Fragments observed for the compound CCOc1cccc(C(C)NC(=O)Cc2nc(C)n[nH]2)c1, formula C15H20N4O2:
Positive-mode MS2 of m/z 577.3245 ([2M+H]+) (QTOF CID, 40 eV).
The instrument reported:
Tall (>30%) at m/z 141.0773 [C5H9N4O+], 149.0959 [C10H13O+].
Medium (5-30%) at m/z 121.0631 [C8H9O+], 124.0510 [C5H6N3O+], 124.0548, 289.1650 [C15H21N4O2+].
